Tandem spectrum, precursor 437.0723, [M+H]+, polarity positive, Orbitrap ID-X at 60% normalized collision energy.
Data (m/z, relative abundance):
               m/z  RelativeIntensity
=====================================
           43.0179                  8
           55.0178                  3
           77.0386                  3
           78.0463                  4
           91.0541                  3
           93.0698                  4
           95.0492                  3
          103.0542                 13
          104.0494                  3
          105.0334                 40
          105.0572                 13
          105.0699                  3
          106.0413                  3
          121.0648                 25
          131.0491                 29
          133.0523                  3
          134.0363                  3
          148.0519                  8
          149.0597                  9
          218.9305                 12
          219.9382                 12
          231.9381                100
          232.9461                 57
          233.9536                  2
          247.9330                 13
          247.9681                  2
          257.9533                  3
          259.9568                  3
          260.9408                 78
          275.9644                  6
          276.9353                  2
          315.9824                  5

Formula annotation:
C19H21IN2O2
Structural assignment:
CCOc1cc(CNCCc2ccccc2)cc(I)c1OCC#N
